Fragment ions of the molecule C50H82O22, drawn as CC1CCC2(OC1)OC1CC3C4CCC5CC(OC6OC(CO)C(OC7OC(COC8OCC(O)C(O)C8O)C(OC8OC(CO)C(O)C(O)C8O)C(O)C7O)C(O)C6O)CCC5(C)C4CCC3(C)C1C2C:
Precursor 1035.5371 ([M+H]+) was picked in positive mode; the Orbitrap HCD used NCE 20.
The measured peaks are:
85.0281 28
97.0280 18
115.0387 14
127.0385 22
133.0492 27
145.0493 63
163.0597 37
241.0718 10
255.2108 15
259.0808 29
273.2208 13
295.1025 47
325.1133 35
399.3264 57
417.3367 100
